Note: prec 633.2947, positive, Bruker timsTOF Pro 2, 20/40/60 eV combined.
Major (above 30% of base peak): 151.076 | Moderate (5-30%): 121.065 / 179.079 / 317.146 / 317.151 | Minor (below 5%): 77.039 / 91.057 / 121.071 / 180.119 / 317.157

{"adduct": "[2M+H]+", "formula": "C17H20N2O4", "fragments": "317.151 C17H21N2O4+, 151.076 C9H11O2+, 121.065 C8H9O+", "smiles": "COc1ccc(OC)c(CN(C(=O)c2cc(C)no2)C2CC2)c1"}
